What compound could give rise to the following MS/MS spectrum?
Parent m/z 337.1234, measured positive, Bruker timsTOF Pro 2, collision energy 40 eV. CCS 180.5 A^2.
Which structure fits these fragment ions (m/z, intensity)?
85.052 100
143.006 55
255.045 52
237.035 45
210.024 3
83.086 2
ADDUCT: [M+H]+
NEUTRAL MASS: 336.1153
FORMULA: C16H18ClFN4O
SMILES: O=C(Cc1c(F)cccc1Cl)Nc1ncn(C2CCCCC2)n1
